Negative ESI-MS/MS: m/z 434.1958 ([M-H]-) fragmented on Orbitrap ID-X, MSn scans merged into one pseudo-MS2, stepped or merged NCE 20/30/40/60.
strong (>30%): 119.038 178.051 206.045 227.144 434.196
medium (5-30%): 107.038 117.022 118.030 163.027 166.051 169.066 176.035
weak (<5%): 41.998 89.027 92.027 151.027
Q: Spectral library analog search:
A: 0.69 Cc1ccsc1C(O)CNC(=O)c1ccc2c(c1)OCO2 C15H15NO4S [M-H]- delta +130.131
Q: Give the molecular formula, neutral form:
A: C26H29NO5
Q: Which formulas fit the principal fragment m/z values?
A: 227.144 C16H19O-; 206.045 C10H8NO4-; 119.038 C7H5NO-
Q: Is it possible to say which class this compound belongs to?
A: Benzene and substituted derivatives / Benzoic acids and derivatives
Q: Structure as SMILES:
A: c1(C23CC4CC(CC(C4)C2)C3)ccc(OCC(=O)Nc2cc(C(=O)OC)ccc2O)cc1
